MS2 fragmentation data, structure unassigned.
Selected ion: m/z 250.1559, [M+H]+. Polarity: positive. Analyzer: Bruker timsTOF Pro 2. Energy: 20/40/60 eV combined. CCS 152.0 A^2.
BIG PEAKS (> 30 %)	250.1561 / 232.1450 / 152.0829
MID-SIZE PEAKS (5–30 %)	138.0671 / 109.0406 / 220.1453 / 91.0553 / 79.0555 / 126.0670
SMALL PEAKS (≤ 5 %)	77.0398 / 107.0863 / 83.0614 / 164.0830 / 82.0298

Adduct [M+H]+ -> M = 250.1559 - 1.0073 = 249.1486 Da
Tolerance 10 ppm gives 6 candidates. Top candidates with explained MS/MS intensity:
C10H20FN3O3 -1.0 ppm, 44%
C11H24NO3P -3.0 ppm, 84%
C13H19N3O2 +3.6 ppm, 100%
C8H20ClN7 +7.0 ppm, 52%
With C13H19N3O2, the peak at m/z 83.0614 becomes C4H7N2+; with C11H24NO3P it stays unassigned.
Going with C13H19N3O2 here - most fragments fit it, +3.6 ppm off, RDBE 6.
The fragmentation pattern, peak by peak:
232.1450 C13H18N3O+, loss of water (H2O)
220.1453 C12H18N3O+, loss of formaldehyde (CH2O)
152.0829 C7H10N3O+, loss of C6H10O
138.0671 C6H8N3O+, loss of C7H12O
109.0406 C5H5N2O+, loss of C8H15NO
Substructure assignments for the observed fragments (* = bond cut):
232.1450 *CCC1(*)CCCN(c2nccc(OC)n2)CC1
220.1453 *c1ccnc(N2CCCC3(CCO3)CC2)n1
109.0406 *c1nccc(OC)n1
The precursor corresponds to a C13H19N3O2 species with structure COc1ccnc(N2CCCC3(CCO3)CC2)n1.
